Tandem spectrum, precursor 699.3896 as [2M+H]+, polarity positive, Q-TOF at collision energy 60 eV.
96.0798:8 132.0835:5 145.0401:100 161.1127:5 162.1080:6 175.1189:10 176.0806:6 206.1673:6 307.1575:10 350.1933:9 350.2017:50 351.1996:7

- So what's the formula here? C20H23N5O
- Key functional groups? amide; tertiary amine; benzene ring; pyridine; pyrrolidine; imidazole
- Candidate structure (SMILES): CN(CC1CCN(C)C1c1cccnc1)C(=O)c1ccc2[nH]cnc2c1
- Which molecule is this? N-methyl-N-{[(2R,3S)-1-methyl-2-(pyridin-3-yl)pyrrolidin-3-yl]methyl}-1H-1,3-benzodiazole-5-carboxamide
